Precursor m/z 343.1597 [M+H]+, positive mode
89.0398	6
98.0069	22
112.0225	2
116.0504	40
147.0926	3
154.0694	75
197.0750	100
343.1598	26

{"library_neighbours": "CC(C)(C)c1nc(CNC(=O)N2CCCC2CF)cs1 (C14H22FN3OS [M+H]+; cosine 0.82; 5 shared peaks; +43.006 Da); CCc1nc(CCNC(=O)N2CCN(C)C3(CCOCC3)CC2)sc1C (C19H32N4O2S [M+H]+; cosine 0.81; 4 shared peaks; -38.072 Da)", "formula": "C18H22N4OS", "fragments": "197.0750 C9H13N2OS+, 154.0694 C8H12NS+, 147.0926 C9H11N2+, 116.0504 C8H6N+, 98.0069 C4H4NS+, 89.0398 C7H5+", "smiles": "CN(Cc1ccc(C#N)cc1)C(=O)NCc1csc(C(C)(C)C)n1", "instrument": "Bruker timsTOF Pro 2", "collision_energy": "stepped 20/40/60 eV", "ccs": "185.4"}
